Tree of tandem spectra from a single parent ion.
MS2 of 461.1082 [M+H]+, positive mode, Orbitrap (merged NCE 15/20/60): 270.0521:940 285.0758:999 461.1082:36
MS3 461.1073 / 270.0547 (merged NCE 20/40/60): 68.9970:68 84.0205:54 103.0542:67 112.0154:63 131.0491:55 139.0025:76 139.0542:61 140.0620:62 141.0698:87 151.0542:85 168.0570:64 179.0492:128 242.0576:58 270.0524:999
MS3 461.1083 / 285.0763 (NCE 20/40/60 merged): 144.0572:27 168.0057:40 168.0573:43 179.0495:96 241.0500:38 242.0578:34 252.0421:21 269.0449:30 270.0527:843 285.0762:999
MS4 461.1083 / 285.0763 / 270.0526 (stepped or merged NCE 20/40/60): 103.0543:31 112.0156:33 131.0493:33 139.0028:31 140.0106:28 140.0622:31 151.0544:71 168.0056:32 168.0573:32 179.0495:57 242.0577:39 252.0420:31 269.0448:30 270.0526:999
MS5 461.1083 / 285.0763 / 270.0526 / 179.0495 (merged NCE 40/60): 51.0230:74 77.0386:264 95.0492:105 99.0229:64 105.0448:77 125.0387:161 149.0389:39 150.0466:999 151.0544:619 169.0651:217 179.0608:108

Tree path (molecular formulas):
C22H21O11+, minus C6H8O6 gives C16H13O5+, minus CH3 gives C15H10O5+
{"formula": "C22H20O11", "np_class": "Shikimates and Phenylpropanoids / Flavonoids", "smiles": "COc1c(OC2OC(C(=O)O)C(O)C(O)C2O)cc(O)c2c(=O)cc(-c3ccccc3)oc12", "name": "Wogonoside"}
